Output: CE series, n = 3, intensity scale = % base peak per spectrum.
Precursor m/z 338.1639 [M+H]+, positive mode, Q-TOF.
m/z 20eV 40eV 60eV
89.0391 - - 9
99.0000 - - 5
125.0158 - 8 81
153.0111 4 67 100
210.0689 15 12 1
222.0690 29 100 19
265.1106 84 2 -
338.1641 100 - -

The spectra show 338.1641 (C17H25ClN3O2+) as the strongest signal at low energy, with 153.0111 (C8H6ClO+) taking its place at high energy.
Q: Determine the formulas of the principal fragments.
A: 265.1106 C14H18ClN2O+, 222.0690 C12H13ClNO+, 210.0689 C11H13ClNO+, 153.0111 C8H6ClO+, 125.0158 C7H6Cl+
Q: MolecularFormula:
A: C17H24ClN3O2
Q: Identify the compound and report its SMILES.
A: Cc1ccc(C(=O)N2CCCN(CC(=O)N(C)C)CC2)cc1Cl
Q: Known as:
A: 2-[4-(3-chloro-4-methylbenzoyl)-1,4-diazepan-1-yl]-N,N-dimethylacetamide
